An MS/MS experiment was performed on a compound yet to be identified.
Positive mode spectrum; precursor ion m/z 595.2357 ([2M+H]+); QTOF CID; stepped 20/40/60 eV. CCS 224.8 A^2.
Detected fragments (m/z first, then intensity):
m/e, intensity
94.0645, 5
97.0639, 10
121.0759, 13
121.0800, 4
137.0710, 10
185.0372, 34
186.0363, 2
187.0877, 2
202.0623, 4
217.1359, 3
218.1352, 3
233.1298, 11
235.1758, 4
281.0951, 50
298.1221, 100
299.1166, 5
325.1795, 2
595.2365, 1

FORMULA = C13H19N3O3S
SMILES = CNc1ccc(S(N)(=O)=O)cc1NC(=O)C1CC1(C)C
